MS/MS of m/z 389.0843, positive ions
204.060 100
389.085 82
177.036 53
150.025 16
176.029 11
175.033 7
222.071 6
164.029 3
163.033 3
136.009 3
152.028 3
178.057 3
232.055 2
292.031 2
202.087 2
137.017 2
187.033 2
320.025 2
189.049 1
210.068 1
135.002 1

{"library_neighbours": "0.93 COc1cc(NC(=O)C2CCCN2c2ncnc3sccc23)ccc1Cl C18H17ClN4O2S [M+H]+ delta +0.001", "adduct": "[M+H]+", "formula": "C18H17ClN4O2S", "fragments": "175.033 C9H7N2S+, 163.033 C8H7N2S+", "smiles": "n1cnc(N2CCCC2C(=O)Nc2ccc(OC)cc2Cl)c2ccsc12", "instrument": "Bruker timsTOF Pro 2", "collision_energy": "40 eV", "ccs": "191.8"}
